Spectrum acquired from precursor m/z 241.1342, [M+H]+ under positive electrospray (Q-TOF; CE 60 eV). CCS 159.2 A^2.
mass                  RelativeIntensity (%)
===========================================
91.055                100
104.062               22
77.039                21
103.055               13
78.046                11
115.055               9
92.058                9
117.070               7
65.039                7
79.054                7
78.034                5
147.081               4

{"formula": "C15H16N2O", "smiles": "CC(C)c1ccc(C(=O)Nc2ccccn2)cc1"}
